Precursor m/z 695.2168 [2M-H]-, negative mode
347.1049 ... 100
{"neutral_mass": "348.1121", "formula": "C17H17FN2O5", "fragments": "347.1049 C17H16FN2O5-", "rdbe": "10", "instrument": "Bruker timsTOF Pro 2", "collision_energy": "20 eV", "ccs": "258.8"}
